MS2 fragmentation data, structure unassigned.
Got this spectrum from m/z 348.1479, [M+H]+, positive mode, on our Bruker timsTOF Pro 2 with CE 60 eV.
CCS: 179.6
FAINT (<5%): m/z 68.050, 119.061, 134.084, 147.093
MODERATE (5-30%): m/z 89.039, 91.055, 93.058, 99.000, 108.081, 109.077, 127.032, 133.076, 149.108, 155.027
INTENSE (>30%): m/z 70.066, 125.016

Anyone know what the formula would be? C18H22ClN3O2
Annotation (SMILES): COc1cccc(Cl)c1CC(=O)N1CCCC1c1cn(C)nc1C
